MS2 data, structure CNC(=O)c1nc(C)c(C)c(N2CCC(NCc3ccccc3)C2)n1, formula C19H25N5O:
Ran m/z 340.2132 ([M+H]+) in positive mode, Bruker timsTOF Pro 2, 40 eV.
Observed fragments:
Medium (5–30 %) | 162.093,163.099,175.101,176.117,193.109,215.130,340.215
Large (> 30 %) | 91.055,174.104,205.109,221.130,233.141
